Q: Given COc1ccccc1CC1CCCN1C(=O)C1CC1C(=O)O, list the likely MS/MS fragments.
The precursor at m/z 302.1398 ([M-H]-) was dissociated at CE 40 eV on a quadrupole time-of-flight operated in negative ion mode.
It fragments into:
- Abundant (above 30% of base peak): 106.0431 145.0655
- Less abundant (5-30%): 84.0467 107.0516 110.0253
- Low abundance (below 5%): 142.0517 159.0818 302.1376
CCS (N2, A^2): 173.3
